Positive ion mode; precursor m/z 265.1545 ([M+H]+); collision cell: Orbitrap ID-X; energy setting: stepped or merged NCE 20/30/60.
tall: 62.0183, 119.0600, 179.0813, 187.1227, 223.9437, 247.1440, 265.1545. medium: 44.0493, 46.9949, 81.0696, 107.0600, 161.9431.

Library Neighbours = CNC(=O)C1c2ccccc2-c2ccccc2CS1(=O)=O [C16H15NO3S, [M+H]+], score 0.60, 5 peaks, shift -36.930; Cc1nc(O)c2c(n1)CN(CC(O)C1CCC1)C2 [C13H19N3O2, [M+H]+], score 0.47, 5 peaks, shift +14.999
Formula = C14H20N2O3
Precursor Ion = C14H21N2O3+
Neutral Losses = H2O (water) to 247.1440
Smiles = COC(=O)c1cccc(N(C)CC2CCCC2O)n1
